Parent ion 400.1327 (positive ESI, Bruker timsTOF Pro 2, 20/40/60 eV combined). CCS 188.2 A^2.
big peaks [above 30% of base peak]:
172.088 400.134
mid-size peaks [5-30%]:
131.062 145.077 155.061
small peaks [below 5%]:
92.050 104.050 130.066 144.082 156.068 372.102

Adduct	[M+H]+
Formula	C20H21N3O4S
Fragments	172.088 C10H10N3+, 155.061 C10H7N2+, 145.077 C9H9N2+
Groups	ester, sulfonamide, benzene ring, pyrazole
Smiles	CCOC(=O)Cc1cccc(S(=O)(=O)Nc2cc(C)nn2-c2ccccc2)c1
